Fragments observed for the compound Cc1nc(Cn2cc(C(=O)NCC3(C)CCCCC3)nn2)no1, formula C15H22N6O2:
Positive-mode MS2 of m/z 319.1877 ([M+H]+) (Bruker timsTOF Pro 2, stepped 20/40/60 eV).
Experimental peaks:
high [above 30% of base peak]: [128.144, 164.046, 249.172]
mid [5-30%]: [95.048, 96.056, 97.040, 111.067, 111.117, 122.035, 139.062, 166.062, 207.150, 221.177, 263.188, 291.183, 319.189]
